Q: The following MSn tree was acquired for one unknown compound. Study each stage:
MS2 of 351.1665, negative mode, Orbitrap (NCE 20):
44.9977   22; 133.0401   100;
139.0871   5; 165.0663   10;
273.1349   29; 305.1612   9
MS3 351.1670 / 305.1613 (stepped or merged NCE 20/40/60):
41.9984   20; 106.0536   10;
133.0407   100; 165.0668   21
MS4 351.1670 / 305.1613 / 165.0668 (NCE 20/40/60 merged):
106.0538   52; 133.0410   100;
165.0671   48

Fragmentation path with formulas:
C16H23N4O5-, minus CH2O2 gives C15H21N4O3-, minus C7H12N2O gives C8H9N2O2-
Adduct: [M+HCOO]-. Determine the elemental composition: C15H22N4O3. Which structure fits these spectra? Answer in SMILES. COC(=O)Nc1cccc(NC(=O)NCC2(NC)CCC2)c1.
